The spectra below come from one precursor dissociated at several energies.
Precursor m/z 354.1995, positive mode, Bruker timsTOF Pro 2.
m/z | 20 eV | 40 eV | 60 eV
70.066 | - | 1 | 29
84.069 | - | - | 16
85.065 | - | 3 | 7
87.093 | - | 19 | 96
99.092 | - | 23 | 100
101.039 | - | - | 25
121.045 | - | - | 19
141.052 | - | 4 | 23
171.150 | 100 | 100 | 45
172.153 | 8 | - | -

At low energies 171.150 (C9H19N2O+) dominates the spectrum; 99.092 (C5H11N2+) does so at high energies.
ADDUCT	[M+H]+
FRAGMENTS	171.150 C9H19N2O+, 141.052 C8H7F2+, 121.045 C8H6F+, 101.039 C8H5+, 99.092 C5H11N2+, 87.093 C4H11N2+, 84.069 C4H8N2+, 70.066 C4H8N+
FORMULA	C18H25F2N3O2
SMILES	O=C(NCCc1c(F)cccc1F)N1CCN(C2CCOCC2)CC1
